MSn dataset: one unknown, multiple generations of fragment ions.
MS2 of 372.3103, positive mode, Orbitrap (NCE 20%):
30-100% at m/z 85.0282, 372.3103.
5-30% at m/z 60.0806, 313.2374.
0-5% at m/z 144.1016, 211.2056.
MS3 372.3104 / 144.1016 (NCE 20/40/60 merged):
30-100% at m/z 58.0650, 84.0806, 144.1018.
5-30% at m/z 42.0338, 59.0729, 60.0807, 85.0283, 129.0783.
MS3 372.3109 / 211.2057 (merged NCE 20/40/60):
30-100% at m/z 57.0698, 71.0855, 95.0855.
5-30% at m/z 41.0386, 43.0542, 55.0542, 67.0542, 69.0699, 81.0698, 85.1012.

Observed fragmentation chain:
C21H42NO4+, minus C14H28O2 gives C7H14NO2+
C21H42NO4+, minus C7H15NO3 gives C14H27O+
{"adduct": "[M]+", "formula": "C21H42NO4+", "np_class": "Fatty acids > Fatty esters > Fatty acyl carnitines", "smiles": "CCCCCCCCCCCCCC(=O)OC(CC(=O)O)C[N+](C)(C)C", "name": "Tetradecanoylcarnitine"}
